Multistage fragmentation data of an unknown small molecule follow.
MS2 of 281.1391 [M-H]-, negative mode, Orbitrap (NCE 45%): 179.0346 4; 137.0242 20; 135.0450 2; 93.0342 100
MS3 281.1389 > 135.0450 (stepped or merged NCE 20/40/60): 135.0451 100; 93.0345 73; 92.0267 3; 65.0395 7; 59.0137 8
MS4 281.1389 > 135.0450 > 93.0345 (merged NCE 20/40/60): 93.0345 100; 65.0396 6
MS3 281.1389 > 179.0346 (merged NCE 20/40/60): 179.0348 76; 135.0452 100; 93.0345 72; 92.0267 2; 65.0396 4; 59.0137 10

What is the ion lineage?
C15H21O5- -(C7H14O3)-> C8H7O2- -(C2H2O)-> C6H5O-
C15H21O5- -(C6H14O)-> C9H7O4-
formula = C15H22O5
name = 12-Hydroxysydonic acid
smiles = C(C)(CO)CCCC(C)(O)c1ccc(C(=O)O)cc1O
